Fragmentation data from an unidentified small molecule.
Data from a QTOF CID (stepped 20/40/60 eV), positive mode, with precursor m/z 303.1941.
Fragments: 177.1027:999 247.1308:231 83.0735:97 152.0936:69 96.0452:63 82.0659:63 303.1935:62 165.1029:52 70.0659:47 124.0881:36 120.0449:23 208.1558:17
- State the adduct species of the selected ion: [M+H]+
- What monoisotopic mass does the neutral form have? 302.1855
- Any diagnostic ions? 70.0659 = pyrrolinium (proline/pyrrolidine immonium)
- State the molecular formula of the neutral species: C15H22N6O
- Which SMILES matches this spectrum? CC(C)(C)n1nnnc1CN1CCC(Oc2cccnc2)C1
- Record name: 3-({1-[(1-tert-butyl-1H-1,2,3,4-tetrazol-5-yl)methyl]pyrrolidin-3-yl}oxy)pyridine
